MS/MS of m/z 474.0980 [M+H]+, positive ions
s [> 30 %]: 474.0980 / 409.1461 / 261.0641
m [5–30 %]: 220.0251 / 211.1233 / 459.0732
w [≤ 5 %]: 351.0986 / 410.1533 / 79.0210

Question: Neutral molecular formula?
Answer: C22H23N3O3S3
Question: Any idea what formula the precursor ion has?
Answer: C22H24N3O3S3+
Question: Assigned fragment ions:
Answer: 459.0732 C21H21N3O3S3+
Question: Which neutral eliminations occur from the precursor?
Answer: CH3 (a methyl radical) to 459.0732
Question: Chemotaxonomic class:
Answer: Benzene and substituted derivatives / Benzenesulfonamides
Question: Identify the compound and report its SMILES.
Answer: CC(=O)NS(=O)(=O)c1ccc(N=c2ssc3c2-c2cc(C)ccc2N(C)C3(C)C)cc1
Question: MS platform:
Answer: Orbitrap ID-X
Question: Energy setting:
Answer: NCE 20
